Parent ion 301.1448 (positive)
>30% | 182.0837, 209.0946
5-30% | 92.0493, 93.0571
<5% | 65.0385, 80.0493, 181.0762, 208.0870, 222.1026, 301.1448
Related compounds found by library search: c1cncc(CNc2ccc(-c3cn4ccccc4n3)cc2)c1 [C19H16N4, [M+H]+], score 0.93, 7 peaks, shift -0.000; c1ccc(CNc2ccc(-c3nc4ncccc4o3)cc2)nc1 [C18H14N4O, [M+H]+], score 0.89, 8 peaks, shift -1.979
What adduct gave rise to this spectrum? [M+H]+
Exact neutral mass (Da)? 300.1375
Which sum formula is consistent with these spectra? C19H16N4
What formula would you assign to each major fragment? 209.0946 C13H11N3+, 182.0837 C12H10N2+, 93.0571 C6H7N+
Proposed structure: c1cncc(CNc2cccc(-c3nc4ccccc4[nH]3)c2)c1
Instrument: Orbitrap ID-X
CE: NCE 60
